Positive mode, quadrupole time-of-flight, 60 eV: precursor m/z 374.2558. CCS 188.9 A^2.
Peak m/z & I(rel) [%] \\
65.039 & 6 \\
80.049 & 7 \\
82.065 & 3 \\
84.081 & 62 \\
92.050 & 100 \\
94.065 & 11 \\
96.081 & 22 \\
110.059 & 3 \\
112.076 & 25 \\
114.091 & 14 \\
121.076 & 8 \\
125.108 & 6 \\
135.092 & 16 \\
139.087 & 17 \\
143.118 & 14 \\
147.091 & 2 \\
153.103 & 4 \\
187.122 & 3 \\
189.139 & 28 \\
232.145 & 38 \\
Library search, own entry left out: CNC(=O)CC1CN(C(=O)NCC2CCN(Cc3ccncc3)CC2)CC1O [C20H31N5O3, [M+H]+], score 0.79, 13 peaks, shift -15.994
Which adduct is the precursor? [M+H]+
Possible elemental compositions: C11H33FN9O2P (+1.7 ppm), C20H31N5O2 (+2.0 ppm), C18H36N3O3P (-2.4 ppm), C17H32F5N3 (-8.3 ppm); 20 CHNOPSFCl formulas within 10 ppm
Neutral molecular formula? C20H31N5O2
Can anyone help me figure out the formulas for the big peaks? 232.145 C13H18N3O+, 92.050 C6H6N+, 84.081 C5H10N+
Are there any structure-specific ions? 84.081 = tetrahydropyridinium (piperidine type)
Elucidated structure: C1(C(=O)NC)CCCN(C(=O)NCC2CCN(Cc3ccncc3)CC2)C1
